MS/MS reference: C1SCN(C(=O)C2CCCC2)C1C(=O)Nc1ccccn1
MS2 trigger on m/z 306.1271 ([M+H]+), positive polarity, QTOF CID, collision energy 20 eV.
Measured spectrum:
212.075: 1.00 "C10H14NO2S+", 184.080: 0.81 "C9H14NOS+", 306.128: 0.64 "C15H20N3O2S+", 97.065: 0.44 "C6H9O+", 210.070: 0.43 "C9H12N3OS+", 88.022: 0.29 "C3H6NS+", 288.117: 0.24 "C15H18N3OS+", 69.070: 0.16 "C5H9+", 95.060: 0.09 "C5H7N2+", 176.082: 0.08 "C9H10N3O+", 214.073: 0.07 "C12H10N2O2+", 107.061: 0.06 "C6H7N2+", 166.087: 0.06 "C9H12NO2+", 186.075: 0.06
Ion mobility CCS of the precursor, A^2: 171.3
